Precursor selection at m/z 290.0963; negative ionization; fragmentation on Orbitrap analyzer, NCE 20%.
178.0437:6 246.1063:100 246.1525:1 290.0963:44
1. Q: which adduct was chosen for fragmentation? [M-H]-
2. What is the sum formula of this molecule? C14H17N3O2S
3. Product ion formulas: 246.1063 C13H16N3S-; 178.0437 C8H8N3S-
4. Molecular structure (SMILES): CCc1cc2c(N3CC(C)C(C(=O)O)C3)ncnc2s1
